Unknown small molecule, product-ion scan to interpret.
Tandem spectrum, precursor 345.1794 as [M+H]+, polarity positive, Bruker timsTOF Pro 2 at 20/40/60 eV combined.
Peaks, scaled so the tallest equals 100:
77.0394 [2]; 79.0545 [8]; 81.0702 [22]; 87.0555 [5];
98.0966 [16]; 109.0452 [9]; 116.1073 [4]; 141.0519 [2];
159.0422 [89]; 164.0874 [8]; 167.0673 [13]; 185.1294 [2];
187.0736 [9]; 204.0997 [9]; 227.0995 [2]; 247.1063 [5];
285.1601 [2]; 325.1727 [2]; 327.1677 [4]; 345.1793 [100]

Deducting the [M+H]+ adduct from the precursor gives 345.1794 - 1.0073 = 344.1721 Da.
At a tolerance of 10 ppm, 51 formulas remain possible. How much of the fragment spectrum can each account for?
C17H23F3N2O2 +2.8 ppm, 99%
C15H20N8O2 +3.5 ppm, 91%
C17H26F2N2OS -3.7 ppm, 96%
C14H24N4O6 +7.4 ppm, 89%
C16H25FN2O5 -7.6 ppm, 94%
m/z 185.1294 unexplained by C17H26F2N2OS; explained by C17H23F3N2O2 as C9H17N2O2+.
Preferred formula C17H23F3N2O2 -- +2.8 ppm, RDBE 6, strongest fragment support.
Diagnostic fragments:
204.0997 C10H13F3N+, loss of C7H11NO2
187.0736 C10H10F3+, loss of C7H14N2O2
159.0422 C8H6F3+, loss of C9H18N2O2
98.0966 C6H12N+, loss of C11H12F3NO2
81.0702 C6H9+, loss of C11H15F3N2O2
Structural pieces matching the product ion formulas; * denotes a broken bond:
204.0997 *NC(C)Cc1ccc(C(F)(F)F)cc1
187.0736 *C(C)Cc1ccc(C(F)(F)F)cc1
159.0422 *Cc1ccc(C(F)(F)F)cc1
98.0966 *NC1CCC(*)CC1
The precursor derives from 1-(4-hydroxycyclohexyl)-3-{1-[4-(trifluoromethyl)phenyl]propan-2-yl}urea (C17H23F3N2O2), SMILES CC(Cc1ccc(C(F)(F)F)cc1)NC(=O)NC1CCC(O)CC1.
The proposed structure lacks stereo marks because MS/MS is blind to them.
